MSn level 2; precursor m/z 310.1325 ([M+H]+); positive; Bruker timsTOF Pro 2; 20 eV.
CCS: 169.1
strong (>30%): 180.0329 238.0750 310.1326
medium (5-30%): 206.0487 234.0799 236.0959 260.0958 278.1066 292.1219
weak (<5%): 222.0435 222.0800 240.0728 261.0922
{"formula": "C15H20ClN3O2", "smiles": "COCC1CN(c2ncc(Cl)c(C)c2C#N)CC(C)(C)O1", "name": "5-chloro-2-[6-(methoxymethyl)-2,2-dimethylmorpholin-4-yl]-4-methylpyridine-3-carbonitrile"}
